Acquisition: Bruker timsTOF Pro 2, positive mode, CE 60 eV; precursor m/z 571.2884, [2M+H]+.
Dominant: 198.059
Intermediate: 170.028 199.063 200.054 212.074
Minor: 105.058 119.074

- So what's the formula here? C14H23NO3S
- Top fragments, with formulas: 212.074 C10H14NO2S+; 198.059 C9H12NO2S+; 170.028 C7H8NO2S+; 105.058 C7H7N+
- Identify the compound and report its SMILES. CCS(=O)(=O)c1ccc(NCC(O)C(C)(C)C)cc1
